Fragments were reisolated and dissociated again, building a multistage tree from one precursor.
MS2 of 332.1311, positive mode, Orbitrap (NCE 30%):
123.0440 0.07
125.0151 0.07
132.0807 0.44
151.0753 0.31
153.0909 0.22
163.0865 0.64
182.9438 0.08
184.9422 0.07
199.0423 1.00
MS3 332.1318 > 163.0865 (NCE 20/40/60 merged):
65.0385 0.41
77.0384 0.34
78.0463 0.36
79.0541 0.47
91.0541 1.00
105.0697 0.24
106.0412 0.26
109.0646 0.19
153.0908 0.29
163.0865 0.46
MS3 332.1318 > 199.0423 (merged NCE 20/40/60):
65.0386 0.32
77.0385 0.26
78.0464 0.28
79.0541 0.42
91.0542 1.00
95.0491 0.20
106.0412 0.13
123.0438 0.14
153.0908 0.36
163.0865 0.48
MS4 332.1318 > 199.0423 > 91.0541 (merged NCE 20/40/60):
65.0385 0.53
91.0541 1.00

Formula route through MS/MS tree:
C18H22NO3S+ -(C9H11N)-> C9H11O3S+ -(C2H4O3S)-> C7H7+
Ion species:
[M+H]+
Formula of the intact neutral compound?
C18H21NO3S
SMILES:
c1cccc2c1CCN(S(=O)(=O)c1ccc(OCC)c(C)c1)C2
